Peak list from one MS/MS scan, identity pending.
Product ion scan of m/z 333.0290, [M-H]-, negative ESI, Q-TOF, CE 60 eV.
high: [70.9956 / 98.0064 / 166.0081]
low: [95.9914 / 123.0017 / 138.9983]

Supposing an [M-H]- ion, M works out to 333.0290 + 1.0073 = 334.0363 Da.
Mass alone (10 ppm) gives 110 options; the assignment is C14H11FN4OS2, error +1.3 ppm, RDBE 11.
Peak-by-peak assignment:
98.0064 C4H4NS-, loss of C10H6FN3OS
95.9914 C4H2NS-, loss of C10H8FN3OS
Verdict: Cc1ncsc1C(=O)Nc1nnc(Cc2cccc(F)c2)s1 (formula C14H11FN4OS2).
